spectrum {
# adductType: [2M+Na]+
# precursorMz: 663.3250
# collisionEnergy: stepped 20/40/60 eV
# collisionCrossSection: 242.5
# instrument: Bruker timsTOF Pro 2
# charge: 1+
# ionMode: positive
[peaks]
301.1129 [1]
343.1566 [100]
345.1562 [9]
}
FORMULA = C16H24N4OS
